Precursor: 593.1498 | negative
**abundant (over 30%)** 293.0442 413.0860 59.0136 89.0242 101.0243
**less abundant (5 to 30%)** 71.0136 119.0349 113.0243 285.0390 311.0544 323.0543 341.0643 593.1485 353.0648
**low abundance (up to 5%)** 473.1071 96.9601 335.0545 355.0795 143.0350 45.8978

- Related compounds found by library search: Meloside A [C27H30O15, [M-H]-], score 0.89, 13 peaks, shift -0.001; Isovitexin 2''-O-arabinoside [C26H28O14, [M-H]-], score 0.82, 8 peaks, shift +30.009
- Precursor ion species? [M-H]-
- Neutral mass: 594.1585
- MolecularFormula: C27H30O15
- Assign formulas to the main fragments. 413.0860 C21H17O9-, 293.0442 C17H9O5-, 119.0349 C4H7O4-, 113.0243 C5H5O3-, 101.0243 C4H5O3-, 89.0242 C3H5O3-, 71.0136 C3H3O2-, 59.0136 C2H3O2-
- Can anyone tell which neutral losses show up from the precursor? C6H12O6 (a hexose) to 413.0860
- Which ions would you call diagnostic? 113.0243 = hexuronic-acid or hexose ring fragment; 59.0136 = acetate or sugar cross-ring ion
- Annotated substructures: phenol, alcohol, glycoside, benzene ring
- Output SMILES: O=c1cc(-c2ccc(O)cc2)oc2c(C3OC(CO)C(O)C(O)C3OC3OC(CO)C(O)C(O)C3O)c(O)cc(O)c12
- Which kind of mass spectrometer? Orbitrap ID-X
- Collision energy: NCE 30
